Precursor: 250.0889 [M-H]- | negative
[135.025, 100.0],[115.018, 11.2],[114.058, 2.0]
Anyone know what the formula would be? C13H14FNO3. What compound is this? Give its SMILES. c1(F)cccc2cc(C(=O)NCC(C)CO)oc12. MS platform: Bruker timsTOF Pro 2. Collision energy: 20/40/60 eV combined. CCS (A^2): 158.2.
